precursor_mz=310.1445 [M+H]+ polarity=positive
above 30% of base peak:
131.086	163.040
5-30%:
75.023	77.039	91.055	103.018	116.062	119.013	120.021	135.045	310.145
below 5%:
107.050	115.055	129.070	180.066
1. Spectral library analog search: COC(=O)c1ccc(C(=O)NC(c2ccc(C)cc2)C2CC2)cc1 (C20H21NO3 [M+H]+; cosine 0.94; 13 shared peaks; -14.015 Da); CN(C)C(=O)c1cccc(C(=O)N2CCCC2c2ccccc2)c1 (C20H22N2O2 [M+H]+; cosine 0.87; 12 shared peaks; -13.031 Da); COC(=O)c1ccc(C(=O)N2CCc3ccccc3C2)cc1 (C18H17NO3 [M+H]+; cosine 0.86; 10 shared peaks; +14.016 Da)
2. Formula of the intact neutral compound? C19H19NO3
3. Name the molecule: methyl 4-{[cyclopropyl(phenyl)methyl]carbamoyl}benzoate
4. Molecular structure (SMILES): COC(=O)c1ccc(C(=O)NC(c2ccccc2)C2CC2)cc1
5. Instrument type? Bruker timsTOF Pro 2
6. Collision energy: 20/40/60 eV combined
7. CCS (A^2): 177.8
